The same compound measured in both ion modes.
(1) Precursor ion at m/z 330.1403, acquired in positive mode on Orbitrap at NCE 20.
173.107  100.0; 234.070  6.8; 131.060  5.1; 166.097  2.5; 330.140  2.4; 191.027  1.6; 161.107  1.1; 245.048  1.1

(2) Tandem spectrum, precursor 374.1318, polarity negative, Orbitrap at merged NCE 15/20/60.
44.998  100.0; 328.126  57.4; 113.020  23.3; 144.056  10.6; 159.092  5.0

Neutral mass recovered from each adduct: 329.1330 from 330.1403 as [M+H]+; 329.1336 from 374.1318 as [M+HCOO]-.
Q: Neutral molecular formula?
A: C18H17F2N3O
Q: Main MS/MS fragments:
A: from the [M+HCOO]- precursor, 328.126 C18H16F2N3O-; 159.092 C10H11N2-; 144.056 C8H6N3-; 113.020 C6H3F2-
Q: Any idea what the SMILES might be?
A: CC(C)n1nc(CNC(=O)c2ccc(F)c(F)c2)c2ccccc21
Q: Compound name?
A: 3,4-DIFLUORO-N-{[1-(PROPAN-2-YL)-1H-INDAZOL-3-YL]METHYL}BENZAMIDE
